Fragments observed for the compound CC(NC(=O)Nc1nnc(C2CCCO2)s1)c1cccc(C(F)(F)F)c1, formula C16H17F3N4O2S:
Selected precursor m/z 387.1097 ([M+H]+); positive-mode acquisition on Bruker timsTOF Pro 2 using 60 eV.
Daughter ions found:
71.0502[644]
75.0023[27]
78.0342[38]
99.0146[31]
102.0126[999]
104.0626[29]
127.0356[42]
127.9912[35]
133.0453[692]
152.0286[57]
153.0516[389]
154.0434[64]
172.0548[424]
CCS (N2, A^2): 186.7
